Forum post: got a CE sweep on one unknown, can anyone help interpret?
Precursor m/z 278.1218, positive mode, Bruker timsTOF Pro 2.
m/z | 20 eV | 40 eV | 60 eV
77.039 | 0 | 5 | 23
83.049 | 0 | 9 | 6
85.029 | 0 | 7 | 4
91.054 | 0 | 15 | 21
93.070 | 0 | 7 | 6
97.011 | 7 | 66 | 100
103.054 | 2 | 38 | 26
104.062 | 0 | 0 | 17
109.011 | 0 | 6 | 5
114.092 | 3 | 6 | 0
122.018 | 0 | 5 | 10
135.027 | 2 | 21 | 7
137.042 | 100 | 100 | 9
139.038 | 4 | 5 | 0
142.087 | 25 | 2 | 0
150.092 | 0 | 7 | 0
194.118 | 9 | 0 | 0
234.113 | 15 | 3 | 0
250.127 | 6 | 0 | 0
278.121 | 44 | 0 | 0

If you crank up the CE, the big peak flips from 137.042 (C8H9S+) to 97.011 (C5H5S+).
Question: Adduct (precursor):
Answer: [M+H-H2O]+
Question: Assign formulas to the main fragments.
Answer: 142.087 C7H12NO2+; 137.042 C8H9S+; 135.027 C8H7S+; 122.018 C7H6S+; 97.011 C5H5S+; 91.054 C7H7+; 77.039 C6H5+
Question: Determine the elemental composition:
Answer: C15H21NO3S
Question: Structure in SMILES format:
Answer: CC(C)(CC(=O)O)CC(=O)N1CCCC1c1cccs1
Question: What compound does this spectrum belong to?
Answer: 3,3-dimethyl-5-oxo-5-[2-(thiophen-2-yl)pyrrolidin-1-yl]pentanoic acid
